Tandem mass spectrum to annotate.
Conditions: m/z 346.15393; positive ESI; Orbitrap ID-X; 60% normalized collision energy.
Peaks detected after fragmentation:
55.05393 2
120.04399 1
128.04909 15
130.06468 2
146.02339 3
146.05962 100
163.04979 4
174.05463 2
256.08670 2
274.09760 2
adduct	[M+H]+
formula	C21H19N3O2
smiles	CCC1COC(c2ccccc2NC(=O)c2ccc3ccccc3n2)=N1
